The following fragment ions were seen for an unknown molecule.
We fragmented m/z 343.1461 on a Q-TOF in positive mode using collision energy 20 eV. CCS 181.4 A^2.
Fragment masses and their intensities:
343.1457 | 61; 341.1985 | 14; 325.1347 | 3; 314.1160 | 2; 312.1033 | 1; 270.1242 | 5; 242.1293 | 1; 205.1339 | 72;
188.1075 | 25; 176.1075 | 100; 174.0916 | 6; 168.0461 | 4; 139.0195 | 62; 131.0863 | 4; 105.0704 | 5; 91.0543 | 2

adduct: [M+H]+
formula: C19H19FN2O3
groups: amide; lactam; phenol; benzene ring; aryl fluoride
smiles: CN1C(=O)CC(CNC(=O)c2ccc(O)cc2F)C1c1ccccc1
name: 2-fluoro-4-hydroxy-N-[(1-methyl-5-oxo-2-phenylpyrrolidin-3-yl)methyl]benzamide
